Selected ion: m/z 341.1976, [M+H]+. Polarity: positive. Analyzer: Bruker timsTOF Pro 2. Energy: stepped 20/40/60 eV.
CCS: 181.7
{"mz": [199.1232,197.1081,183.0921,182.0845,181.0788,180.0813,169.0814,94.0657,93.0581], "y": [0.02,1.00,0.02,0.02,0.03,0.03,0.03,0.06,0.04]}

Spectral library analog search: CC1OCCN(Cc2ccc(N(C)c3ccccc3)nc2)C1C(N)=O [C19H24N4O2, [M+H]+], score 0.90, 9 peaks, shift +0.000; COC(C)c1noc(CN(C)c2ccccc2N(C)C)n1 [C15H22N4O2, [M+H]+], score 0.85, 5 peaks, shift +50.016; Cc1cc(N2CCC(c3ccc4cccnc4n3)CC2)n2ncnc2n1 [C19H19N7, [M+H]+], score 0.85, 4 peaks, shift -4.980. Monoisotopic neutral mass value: 340.1899. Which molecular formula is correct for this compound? C19H24N4O2. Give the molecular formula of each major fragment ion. 197.1081 C13H13N2+, 180.0813 C13H10N+, 94.0657 C6H8N+, 93.0581 C6H7N+. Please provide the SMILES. O=C(N)C1CC(OC)CN1Cc1ccc(N(C)c2ccccc2)nc1.
